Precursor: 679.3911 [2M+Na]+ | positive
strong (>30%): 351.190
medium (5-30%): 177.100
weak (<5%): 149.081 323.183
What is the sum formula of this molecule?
C17H24N6O
Precursor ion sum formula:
C34H48N12NaO2+
Formula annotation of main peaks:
351.190 C17H24N6NaO+, 177.100 C8H14N2NaO+
Ring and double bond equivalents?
9
Suggested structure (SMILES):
Cc1cccc(C)c1-n1nnnc1CNC1CCCCC1C(N)=O
Instrument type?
Bruker timsTOF Pro 2
Energy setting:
20/40/60 eV combined
CCS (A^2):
259.2
